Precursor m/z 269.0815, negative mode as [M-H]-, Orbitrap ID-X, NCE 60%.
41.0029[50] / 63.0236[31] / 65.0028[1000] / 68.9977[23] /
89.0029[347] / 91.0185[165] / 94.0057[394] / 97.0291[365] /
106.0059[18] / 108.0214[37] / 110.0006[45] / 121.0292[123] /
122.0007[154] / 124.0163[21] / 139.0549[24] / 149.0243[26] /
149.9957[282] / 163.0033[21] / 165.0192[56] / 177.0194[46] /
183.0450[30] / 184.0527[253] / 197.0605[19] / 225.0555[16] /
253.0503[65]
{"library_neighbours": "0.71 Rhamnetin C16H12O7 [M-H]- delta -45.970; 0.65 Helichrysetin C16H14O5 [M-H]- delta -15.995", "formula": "C16H14O4", "class": "Phenylpropanoids and polyketides > Flavonoids > O-methylated flavonoids", "np_class": "Shikimates and Phenylpropanoids; Flavonoids", "groups": "ketone; phenol; methoxy; benzene ring", "smiles": "COc1cc(O)cc2c1C(=O)CC(c1ccccc1)O2", "name": "Alpinetin", "reported_from": "Boesenbergia rotunda, Alpinia mutica and 13 more"}
